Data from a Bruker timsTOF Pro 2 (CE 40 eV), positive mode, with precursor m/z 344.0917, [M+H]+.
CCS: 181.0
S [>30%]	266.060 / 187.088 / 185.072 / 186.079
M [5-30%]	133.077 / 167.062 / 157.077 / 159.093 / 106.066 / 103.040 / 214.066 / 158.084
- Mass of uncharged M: 343.0838
- Which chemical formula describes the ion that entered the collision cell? C13H18N3O6S+
- Formula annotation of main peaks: 266.060 C11H12N3O3S+; 187.088 C11H11N2O+; 185.072 C11H9N2O+; 133.077 C8H9N2+; 106.066 C7H8N+
- Deduce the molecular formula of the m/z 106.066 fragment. C7H8N+
- Which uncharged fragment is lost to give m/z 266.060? C2H6O3
- Molecular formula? C13H17N3O6S
- How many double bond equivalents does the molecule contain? 7
- Functional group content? carboxylic acid, amide, methoxy, aniline nitrogen, sulfonamide, benzene ring
- Molecule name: 2-methoxy-2-methyl-2-[(1-sulfamoyl-2,3-dihydro-1H-indol-6-yl)carbamoyl]acetic acid
- SMILES: COC(C)(C(=O)O)C(=O)Nc1ccc2c(c1)N(S(N)(=O)=O)CC2
